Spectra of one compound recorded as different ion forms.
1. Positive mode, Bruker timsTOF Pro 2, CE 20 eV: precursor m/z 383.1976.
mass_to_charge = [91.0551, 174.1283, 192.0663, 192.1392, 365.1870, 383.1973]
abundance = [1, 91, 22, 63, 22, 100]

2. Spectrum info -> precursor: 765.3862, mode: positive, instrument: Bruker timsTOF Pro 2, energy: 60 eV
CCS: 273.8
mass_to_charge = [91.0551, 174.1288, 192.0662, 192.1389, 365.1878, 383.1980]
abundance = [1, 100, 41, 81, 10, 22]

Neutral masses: 382.1903 from 383.1976 as [M+H]+, 382.1895 from 765.3862 as [2M+H]+.
Formula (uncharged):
C22H26N2O4
What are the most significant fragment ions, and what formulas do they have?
from the [2M+H]+ precursor, 383.1980 C22H27N2O4+; 365.1878 C22H25N2O3+; 192.1389 C12H18NO+; 192.0662 C10H10NO3+; 174.1288 C12H16N+
What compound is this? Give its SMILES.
CCC(=O)Nc1ccc(O)c(C(=O)N2CCCC(CO)(c3ccccc3)C2)c1
